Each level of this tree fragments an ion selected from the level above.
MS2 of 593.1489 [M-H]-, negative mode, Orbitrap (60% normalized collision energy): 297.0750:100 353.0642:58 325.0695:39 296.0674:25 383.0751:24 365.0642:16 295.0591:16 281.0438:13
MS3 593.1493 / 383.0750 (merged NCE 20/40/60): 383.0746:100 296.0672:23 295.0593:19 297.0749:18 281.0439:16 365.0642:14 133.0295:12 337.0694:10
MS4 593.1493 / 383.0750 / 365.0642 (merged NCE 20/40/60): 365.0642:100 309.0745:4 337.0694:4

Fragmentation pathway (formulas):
C27H29O15-, minus C7H14O7 gives C20H15O8-, minus H2O gives C20H13O7-
Q: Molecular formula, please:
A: C27H30O15
Q: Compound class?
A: Phenylpropanoids and polyketides > Isoflavonoids > Isoflavonoid C-glycosides
Q: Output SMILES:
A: O=c1c(-c2ccc(O)cc2)coc2c(C3OC(CO)C(O)C(O)C3O)c(O)c(C3OC(CO)C(O)C(O)C3O)c(O)c12
Q: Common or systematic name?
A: Paniculatin
